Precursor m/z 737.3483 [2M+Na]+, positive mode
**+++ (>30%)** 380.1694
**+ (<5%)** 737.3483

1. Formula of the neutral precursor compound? C18H23N5O3
2. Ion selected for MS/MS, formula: C36H46N10NaO6+
3. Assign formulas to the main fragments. 380.1694 C18H23N5NaO3+
4. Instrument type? Bruker timsTOF Pro 2
5. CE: 20 eV
6. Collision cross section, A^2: 271.1
